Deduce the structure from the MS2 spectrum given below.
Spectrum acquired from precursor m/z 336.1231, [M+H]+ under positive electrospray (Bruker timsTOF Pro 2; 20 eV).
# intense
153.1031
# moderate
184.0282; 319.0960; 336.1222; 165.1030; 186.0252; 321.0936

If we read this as [M+H]+, the neutral should be 336.1231 - 1.0073 = 335.1158 Da.
Candidates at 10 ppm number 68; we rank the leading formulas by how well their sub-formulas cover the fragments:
C10H15F2N7O4 +1.4 ppm, 96%
C13H17N7O2S -1.9 ppm, 96%
C15H18ClN5O2 +2.7 ppm, 96%
No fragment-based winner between C15H18ClN5O2 and C10H15F2N7O4; C15H18ClN5O2 is assigned (+2.7 ppm, RDBE 9).
Peak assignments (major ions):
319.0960 C15H16ClN4O2+, loss of ammonia (H3N)
184.0282 C7H7ClN3O+, loss of C8H12N2O
165.1030 C9H13N2O+, loss of C6H6ClN3O
153.1031 C8H13N2O+, loss of C7H6ClN3O
Fragmentation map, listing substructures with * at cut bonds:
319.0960 *C(=O)c1cnc(NCC2CCOC2c2ccnn2C)c(Cl)c1
184.0282 *CNc1ncc(C(N)=O)cc1Cl
165.1030 *CC1CCOC1c1ccnn1C
153.1031 *C1CCOC1c1ccnn1C
Hence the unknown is Cn1nccc1C1OCCC1CNc1ncc(C(N)=O)cc1Cl, corresponding to C15H18ClN5O2.
